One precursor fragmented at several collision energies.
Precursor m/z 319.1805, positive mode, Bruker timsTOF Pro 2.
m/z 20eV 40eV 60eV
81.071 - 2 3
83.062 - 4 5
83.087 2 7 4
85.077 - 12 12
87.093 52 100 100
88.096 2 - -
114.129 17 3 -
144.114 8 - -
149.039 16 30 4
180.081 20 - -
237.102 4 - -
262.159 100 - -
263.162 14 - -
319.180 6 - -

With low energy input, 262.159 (C11H24N3O2S+) is the prominent product ion; with high energy input, 87.093 (C4H11N2+) is.
Precursor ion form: [M+H]+
Molecular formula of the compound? C13H26N4O3S
In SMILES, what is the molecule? CNC(=O)N1CCN(S(=O)(=O)N(C)C2CCCCC2)CC1
